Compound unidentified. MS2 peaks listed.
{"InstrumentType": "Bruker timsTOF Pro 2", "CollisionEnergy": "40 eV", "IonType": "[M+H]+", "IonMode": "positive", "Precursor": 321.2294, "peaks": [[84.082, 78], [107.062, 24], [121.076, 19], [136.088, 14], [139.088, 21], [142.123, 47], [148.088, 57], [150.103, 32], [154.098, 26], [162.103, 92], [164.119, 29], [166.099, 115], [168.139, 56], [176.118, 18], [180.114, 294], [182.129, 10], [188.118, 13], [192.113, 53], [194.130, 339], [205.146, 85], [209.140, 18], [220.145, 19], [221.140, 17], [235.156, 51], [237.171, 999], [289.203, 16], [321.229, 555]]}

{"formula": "C17H28N4O2", "smiles": "Cc1cc(N2CCCN(C(=O)C(C)(C)C)CC2)nc(COC)n1"}
